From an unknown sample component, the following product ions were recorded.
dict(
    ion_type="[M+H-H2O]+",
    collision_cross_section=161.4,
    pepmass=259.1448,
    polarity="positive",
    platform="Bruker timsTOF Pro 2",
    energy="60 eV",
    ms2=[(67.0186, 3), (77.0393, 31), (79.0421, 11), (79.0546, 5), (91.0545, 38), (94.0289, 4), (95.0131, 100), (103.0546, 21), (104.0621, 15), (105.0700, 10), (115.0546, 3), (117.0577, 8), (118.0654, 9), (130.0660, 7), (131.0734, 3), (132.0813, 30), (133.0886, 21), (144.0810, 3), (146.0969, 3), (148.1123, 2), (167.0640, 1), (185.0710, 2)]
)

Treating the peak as [M+H-H2O]+ leaves a neutral of 259.1448 + 17.0033 = 276.1481 Da.
Filtering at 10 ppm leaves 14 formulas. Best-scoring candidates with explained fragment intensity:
C12H21FN2O4 -1.6 ppm, 73%
C15H20N2O3 +2.5 ppm, 100%
C10H21ClN6O +5.6 ppm, 72%
C12H24N2O3S -9.7 ppm, 73%
Chosen: C15H20N2O3. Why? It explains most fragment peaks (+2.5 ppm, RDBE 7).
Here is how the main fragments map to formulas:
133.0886 C9H11N+, loss of C6H8NO2
132.0813 C9H10N+, loss of C6H9NO2
105.0700 C8H9+, loss of C7H10N2O2
104.0621 C8H8+, loss of C7H11N2O2
103.0546 C8H7+, loss of C7H12N2O2
95.0131 C5H3O2+, loss of C10H16N2
91.0545 C7H7+, loss of C8H12N2O2; benzyl/tropylium
79.0421 C5H5N+, loss of C10H14NO2
77.0393 C6H5+, loss of C9H14N2O2; phenyl
The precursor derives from (2R,3S)-4-[(2,3-dihydro-1-benzofuran-5-yl)methyl]-2-methylmorpholine-3-carboxamide (C15H20N2O3), SMILES CC1OCCN(Cc2ccc3c(c2)CCO3)C1C(N)=O.
